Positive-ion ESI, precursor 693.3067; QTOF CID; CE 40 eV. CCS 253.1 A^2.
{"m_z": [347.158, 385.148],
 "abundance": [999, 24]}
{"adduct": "[2M+H]+", "neutral_mass": "346.1493", "formula": "C19H20F2N2O2"}
